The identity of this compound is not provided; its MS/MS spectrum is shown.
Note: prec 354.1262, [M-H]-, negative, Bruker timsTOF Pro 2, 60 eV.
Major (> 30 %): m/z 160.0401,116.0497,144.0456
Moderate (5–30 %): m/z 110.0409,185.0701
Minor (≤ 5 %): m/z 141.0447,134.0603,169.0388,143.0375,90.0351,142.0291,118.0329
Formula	C19H18FN3O3
Smiles	C1(NC(=O)Cc2ccccc2C(N)=O)CCN(c2ccccc2F)C1=O
